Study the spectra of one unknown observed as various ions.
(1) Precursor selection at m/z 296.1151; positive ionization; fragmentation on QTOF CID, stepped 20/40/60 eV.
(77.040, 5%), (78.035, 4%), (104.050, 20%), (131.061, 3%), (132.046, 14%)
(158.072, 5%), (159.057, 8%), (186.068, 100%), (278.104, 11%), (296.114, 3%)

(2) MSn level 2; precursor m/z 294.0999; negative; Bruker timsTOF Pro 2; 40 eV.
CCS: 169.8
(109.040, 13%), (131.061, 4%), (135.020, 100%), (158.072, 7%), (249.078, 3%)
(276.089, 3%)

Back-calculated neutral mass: 295.1078 from 296.1151 as [M+H]+; 295.1072 from 294.0999 as [M-H]-.
MolecularFormula: C15H13N5O2
Peak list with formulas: from the [M-H]- precursor, 276.089 C15H10N5O-, 249.078 C14H9N4O-, 158.072 C9H8N3-, 135.020 C6H3N2O2-, 109.040 C5H5N2O-
Enter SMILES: Cc1cc(-n2cncn2)ccc1C(=O)Nc1cnccc1O
